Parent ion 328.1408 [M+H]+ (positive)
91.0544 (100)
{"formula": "C16H17N5O3", "smiles": "CCOC(=O)C(C)n1cnc2c(nnn2Cc2ccccc2)c1=O", "instrument": "Orbitrap ID-X", "collision_energy": "30% (normalized)"}
